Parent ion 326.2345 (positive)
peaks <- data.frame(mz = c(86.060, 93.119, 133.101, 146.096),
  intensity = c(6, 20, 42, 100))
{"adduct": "[M+H]+", "formula": "C19H27N5", "fragments": "146.096 C10H12N+; 133.101 C10H13+", "smiles": "CC(C)c1nc2n(n1)CC(NC1CCCNc3ccccc31)CC2", "instrument": "Bruker timsTOF Pro 2", "collision_energy": "20 eV", "ccs": "268.1"}
